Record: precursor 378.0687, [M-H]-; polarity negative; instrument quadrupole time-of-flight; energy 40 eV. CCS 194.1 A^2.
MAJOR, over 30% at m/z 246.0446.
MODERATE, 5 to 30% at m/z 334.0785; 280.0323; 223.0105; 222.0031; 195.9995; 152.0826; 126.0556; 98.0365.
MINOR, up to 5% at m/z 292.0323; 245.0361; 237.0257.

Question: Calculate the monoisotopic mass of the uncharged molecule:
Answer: 379.0757
Question: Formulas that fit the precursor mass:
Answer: C17H18ClN3O3S (+0.6 ppm), C13H16F3N5OS2 (+3.0 ppm), C14H16ClF6NO2 (-3.7 ppm), C10H21NO12S (-6.5 ppm), C14H19ClF5NOS (-9.6 ppm); 153 CHNOPSFCl formulas within 10 ppm
Question: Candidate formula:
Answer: C17H18ClN3O3S
Question: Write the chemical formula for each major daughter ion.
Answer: 280.0323 C12H11ClN3OS-, 223.0105 C10H8ClN2S-, 195.9995 C9H7ClNS-
Question: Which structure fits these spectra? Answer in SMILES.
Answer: Cc1sc(NC(=O)CN2CCC(C(=O)O)C2)nc1-c1ccc(Cl)cc1
